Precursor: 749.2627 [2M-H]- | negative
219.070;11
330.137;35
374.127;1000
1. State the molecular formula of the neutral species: C19H22ClN3O3
2. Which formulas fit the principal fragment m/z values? 374.127 C19H21ClN3O3-
3. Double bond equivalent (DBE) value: 10
4. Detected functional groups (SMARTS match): carboxylic acid, amide, benzene ring, piperidine, pyrazole, aryl chloride
5. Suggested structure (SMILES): Cc1nn(Cc2ccccc2Cl)c(C)c1C(=O)N1CCC(C(=O)O)CC1
6. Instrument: Bruker timsTOF Pro 2
7. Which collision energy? stepped 20/40/60 eV
8. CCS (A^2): 268.2
